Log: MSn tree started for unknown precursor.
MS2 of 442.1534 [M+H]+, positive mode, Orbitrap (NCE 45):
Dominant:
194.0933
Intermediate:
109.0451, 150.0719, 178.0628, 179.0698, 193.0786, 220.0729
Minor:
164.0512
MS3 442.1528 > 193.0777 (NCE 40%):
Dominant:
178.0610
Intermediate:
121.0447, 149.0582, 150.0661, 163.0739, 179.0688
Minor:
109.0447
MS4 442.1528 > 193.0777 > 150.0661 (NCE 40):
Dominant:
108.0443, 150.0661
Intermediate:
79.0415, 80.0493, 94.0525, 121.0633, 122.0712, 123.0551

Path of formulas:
C21H21FN5O5+ -(C11H11N3O4)-> C10H10FN2O+
Q: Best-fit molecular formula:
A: C21H20FN5O5
Q: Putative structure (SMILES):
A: COc1cc2nc(NC(=O)CN3C(=O)NC(C)(c4ccc(F)cc4)C3=O)[nH]c2cc1OC
